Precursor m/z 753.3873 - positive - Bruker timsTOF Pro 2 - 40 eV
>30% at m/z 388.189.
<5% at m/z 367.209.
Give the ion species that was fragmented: [2M+Na]+
Formula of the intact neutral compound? C23H27NO3
Annotated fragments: 388.189 C23H27NNaO3+
